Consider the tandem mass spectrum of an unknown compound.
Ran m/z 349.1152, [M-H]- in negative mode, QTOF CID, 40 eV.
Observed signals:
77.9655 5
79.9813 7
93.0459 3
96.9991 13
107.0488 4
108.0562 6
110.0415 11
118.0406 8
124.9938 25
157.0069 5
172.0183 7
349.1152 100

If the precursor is [M-H]-, then M = 349.1152 + 1.0073 = 350.1225 Da.
The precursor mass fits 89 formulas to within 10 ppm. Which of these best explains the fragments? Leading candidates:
C13H20F2N4O3S +0.2 ppm, 100%
C14H24FN2O3PS -1.3 ppm, 93%
C15H24ClFN2O2S -1.8 ppm, 93%
C17H23N2O2PS +2.0 ppm, 93%
C16H19FN4O2S +3.4 ppm, 100%
The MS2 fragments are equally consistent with C16H19FN4O2S and with C13H20F2N4O3S; C16H19FN4O2S is the formula (+3.4 ppm, RDBE 9).
Interpreting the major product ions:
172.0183 C5H6N3O2S-, loss of C11H12FN
157.0069 C5H5N2O2S-, loss of C11H13FN2
110.0415 C6H5FN-, loss of C10H13N3O2S
96.9991 C4H3NS-, loss of C12H15FN3O2
93.0459 C5H5N2-, loss of C11H13FN2O2S
79.9813 H2NO2S-, loss of C16H16FN3
77.9655 NO2S-, loss of C16H18FN3
The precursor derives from 2-({[1-(2-fluorophenyl)pyrrolidin-3-yl]methyl}amino)pyridine-3-sulfonamide (C16H19FN4O2S), SMILES NS(=O)(=O)c1cccnc1NCC1CCN(c2ccccc2F)C1.
